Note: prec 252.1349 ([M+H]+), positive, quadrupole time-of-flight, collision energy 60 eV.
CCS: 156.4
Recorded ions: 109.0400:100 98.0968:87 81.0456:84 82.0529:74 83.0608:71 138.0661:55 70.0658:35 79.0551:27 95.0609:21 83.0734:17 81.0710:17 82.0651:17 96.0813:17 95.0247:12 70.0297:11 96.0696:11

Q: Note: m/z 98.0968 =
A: C6H12N+
Q: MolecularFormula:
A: C12H17N3O3
Q: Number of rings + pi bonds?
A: 6
Q: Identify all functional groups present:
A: carboxylic acid, amide, piperidine, imidazole
Q: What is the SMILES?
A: Cn1cncc1C(=O)N1CCCC(C)(C(=O)O)C1
